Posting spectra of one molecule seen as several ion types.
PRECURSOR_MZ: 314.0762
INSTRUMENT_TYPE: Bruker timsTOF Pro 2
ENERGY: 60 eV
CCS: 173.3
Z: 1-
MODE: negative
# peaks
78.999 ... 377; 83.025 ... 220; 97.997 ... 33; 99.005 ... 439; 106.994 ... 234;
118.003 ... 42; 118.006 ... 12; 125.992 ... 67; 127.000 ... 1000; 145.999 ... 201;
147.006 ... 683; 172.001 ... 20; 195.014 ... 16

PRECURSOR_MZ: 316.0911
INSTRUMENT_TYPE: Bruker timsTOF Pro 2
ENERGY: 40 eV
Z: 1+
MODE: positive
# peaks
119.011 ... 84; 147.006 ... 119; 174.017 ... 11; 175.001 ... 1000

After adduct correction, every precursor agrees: 315.0835 from 314.0762 as [M-H]-; 315.0838 from 316.0911 as [M+H]+.
Formula: C13H12F3N3O3
Fragments: from the [M+H]+ precursor, 175.001 C7H2F3O2+; 147.006 C6H2F3O+; 119.011 C5H2F3+
Smiles: CCC(NC(=O)c1cc(F)c(F)c(O)c1F)c1noc(C)n1
